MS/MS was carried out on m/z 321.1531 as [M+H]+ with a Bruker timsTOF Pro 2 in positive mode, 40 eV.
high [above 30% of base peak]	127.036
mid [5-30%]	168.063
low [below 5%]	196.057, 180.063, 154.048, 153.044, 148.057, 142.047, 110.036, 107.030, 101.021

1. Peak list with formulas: 180.063 C10H8F2N+, 168.063 C9H8F2N+, 127.036 C7H5F2+
2. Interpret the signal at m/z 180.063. C10H8F2N+
3. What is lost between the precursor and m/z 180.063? C6H11N3O
4. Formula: C16H18F2N4O
5. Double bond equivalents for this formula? 9
6. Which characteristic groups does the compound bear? amide, benzene ring, aryl fluoride
7. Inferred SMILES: C1(N(Cc2cc(F)ccc2F)C(=O)c2n[nH]nc2C)CCCC1
8. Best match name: N-cyclopentyl-N-[(2,5-difluorophenyl)methyl]-5-methyl-2H-1,2,3-triazole-4-carboxamide
